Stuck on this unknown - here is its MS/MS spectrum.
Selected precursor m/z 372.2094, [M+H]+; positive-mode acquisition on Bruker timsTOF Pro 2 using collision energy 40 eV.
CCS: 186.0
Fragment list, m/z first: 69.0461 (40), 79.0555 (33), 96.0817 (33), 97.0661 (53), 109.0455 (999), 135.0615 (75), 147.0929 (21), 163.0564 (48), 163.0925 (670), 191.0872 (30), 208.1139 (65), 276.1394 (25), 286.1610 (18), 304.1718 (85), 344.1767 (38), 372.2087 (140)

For [M+H]+ the neutral molecule weighs 372.2094 - 1.0073 = 371.2021.
Formula: C21H26FN3O2, +3.3 ppm, RDBE 10 (one of 49 candidates at 10 ppm).
Explained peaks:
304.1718 C18H23FNO2+, loss of C3H4N2
208.1139 C12H15FNO+, loss of C9H12N2O
163.0925 C11H12F+, loss of C10H15N3O2
135.0615 C9H8F+, loss of C12H19N3O2
109.0455 C7H6F+, loss of C14H21N3O2; fluorobenzyl
Result: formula C21H26FN3O2, SMILES O=C(NC1CC(Cn2ccnc2)CC1O)C1(Cc2cccc(F)c2)CCC1
